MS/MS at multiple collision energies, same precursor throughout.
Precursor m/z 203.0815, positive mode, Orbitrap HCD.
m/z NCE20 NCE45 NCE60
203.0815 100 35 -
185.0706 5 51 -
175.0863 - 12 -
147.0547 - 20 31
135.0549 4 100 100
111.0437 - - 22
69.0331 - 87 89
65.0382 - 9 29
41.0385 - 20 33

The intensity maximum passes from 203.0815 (C11H11N2O2+) at low energy to 135.0549 (C7H7N2O+) at high energy.
adduct: [M+H-H2O]+
fragments: 185.0706 C11H9N2O+, 175.0863 C10H11N2O+, 147.0547 C8H7N2O+, 135.0549 C7H7N2O+, 69.0331 C4H5O+, 41.0385 C3H5+
formula: C11H12N2O3
smiles: O=C(O)CCCNc1nc2ccccc2o1
